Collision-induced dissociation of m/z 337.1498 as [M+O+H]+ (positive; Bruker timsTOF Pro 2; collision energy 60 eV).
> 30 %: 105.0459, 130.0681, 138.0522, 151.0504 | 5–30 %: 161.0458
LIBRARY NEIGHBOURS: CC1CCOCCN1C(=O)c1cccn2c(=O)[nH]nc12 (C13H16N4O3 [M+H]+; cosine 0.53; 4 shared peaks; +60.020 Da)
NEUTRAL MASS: 320.1460
FORMULA: C13H19F3N4O2
FRAGMENTS: 138.0522 C5H7F3N+, 130.0681 C6H9FNO+
NAME: (3R,4S)-4-(1-methyl-1H-pyrazol-4-yl)-1-(3,3,3-trifluoro-2-hydroxy-2-methylpropyl)pyrrolidine-3-carboxamide
SMILES: Cn1cc(C2CN(CC(C)(O)C(F)(F)F)CC2C(N)=O)cn1
